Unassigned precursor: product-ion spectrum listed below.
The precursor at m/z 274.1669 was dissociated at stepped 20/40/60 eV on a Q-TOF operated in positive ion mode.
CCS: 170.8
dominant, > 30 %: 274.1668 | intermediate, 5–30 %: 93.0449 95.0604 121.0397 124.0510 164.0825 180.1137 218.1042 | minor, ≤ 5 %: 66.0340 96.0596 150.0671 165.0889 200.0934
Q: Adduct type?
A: [M+H]+
Q: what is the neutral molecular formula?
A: C14H19N5O
Q: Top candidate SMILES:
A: Cc1cnc(C(=O)Nc2cc(C(C)(C)C)nn2C)cn1
Q: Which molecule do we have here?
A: N-(3-tert-butyl-1-methyl-1H-pyrazol-5-yl)-5-methylpyrazine-2-carboxamide
